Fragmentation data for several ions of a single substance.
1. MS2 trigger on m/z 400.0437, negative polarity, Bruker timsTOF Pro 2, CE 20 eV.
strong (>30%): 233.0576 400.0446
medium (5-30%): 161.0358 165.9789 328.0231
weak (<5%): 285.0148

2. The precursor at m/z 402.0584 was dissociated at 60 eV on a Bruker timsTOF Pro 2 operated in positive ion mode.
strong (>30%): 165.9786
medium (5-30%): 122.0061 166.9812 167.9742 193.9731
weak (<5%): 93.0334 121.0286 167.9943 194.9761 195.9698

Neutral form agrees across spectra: 401.0510 from 400.0437 as [M-H]-, 401.0511 from 402.0584 as [M+H]+.
1. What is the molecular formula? C18H15N3O4S2
2. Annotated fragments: from the [M+H]+ precursor, 193.9731 C8H4NOS2+, 165.9786 C7H4NS2+
3. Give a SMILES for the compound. O=C(O)CCNC(=O)c1ccc(NC(=O)c2cnc(-c3ccsc3)s2)cc1
